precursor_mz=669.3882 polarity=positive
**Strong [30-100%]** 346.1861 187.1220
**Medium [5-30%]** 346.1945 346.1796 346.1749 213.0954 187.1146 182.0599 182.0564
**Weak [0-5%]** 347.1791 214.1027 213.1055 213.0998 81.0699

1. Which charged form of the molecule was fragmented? [2M+Na]+
2. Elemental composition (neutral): C20H25N3O
3. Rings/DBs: 10
4. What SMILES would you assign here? Cc1cccnc1C(NC(=O)NC1Cc2ccccc2C1)C(C)C
5. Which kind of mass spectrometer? Bruker timsTOF Pro 2
6. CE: 60 eV
7. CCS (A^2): 263.0
